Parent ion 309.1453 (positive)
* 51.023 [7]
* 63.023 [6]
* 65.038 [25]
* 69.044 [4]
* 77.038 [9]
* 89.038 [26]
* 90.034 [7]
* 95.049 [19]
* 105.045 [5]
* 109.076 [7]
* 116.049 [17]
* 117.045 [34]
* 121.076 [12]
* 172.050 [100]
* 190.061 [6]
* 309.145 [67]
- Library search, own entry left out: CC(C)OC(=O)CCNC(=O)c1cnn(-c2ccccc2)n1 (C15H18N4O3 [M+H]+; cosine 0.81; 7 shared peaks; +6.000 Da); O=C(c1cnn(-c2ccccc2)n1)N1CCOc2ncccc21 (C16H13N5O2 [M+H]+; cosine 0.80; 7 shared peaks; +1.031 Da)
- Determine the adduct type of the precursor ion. [M+H]+
- Which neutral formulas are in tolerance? C14H26FO2PS (+1.6 ppm), C16H16N6O (-1.7 ppm), C15H20N2O5 (+2.6 ppm), C13H22F2N2O2S (+3.3 ppm); 17 CHNOPSFCl formulas within 5 ppm
- Which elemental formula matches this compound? C16H16N6O
- Peak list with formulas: 172.050 C9H6N3O+, 121.076 C7H9N2+, 117.045 C7H5N2+
- Write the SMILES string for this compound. O=C(c1cnn(-c2ccccc2)n1)N1CC(Cn2ccnc2)C1
- Instrument: Orbitrap ID-X, MSn scans merged into one pseudo-MS2
- Collision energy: merged NCE 20/40/45/60
